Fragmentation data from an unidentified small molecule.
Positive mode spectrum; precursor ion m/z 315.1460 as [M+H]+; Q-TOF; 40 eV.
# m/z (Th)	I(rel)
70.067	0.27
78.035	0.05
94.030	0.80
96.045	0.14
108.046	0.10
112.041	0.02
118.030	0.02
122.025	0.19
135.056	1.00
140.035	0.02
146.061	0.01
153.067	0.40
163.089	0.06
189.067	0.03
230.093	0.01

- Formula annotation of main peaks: 153.067 C7H9N2O2+; 135.056 C7H7N2O+; 122.025 C6H4NO2+; 94.030 C5H4NO+; 70.067 C4H8N+
- List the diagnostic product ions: 70.067 = pyrrolinium (proline/pyrrolidine immonium)
- Which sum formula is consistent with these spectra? C16H18N4O3
- Functional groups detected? amide, pyridine, pyrrolidine
- Candidate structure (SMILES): CNC(=O)c1cc(OC2CCN(C(=O)c3ccc[nH]3)C2)ccn1
